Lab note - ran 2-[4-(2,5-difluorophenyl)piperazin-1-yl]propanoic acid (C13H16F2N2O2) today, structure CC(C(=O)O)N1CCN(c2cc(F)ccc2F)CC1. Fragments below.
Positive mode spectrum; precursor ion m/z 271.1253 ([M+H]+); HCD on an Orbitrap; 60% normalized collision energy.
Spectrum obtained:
42.0338	7	C2H4N+
56.0494	14	C3H6N+
68.0494	5	C4H6N+
70.0650	34	C4H8N+
84.0807	58	C5H10N+
109.0448	14	C7H6F+
140.0307	51	C7H4F2N+
156.0619	100	C8H8F2N+
168.0621	23	C9H8F2N+
181.0574	5	C9H7F2N2+
196.0808	24	C10H10F2N2+
225.1200	5	C12H15F2N2+
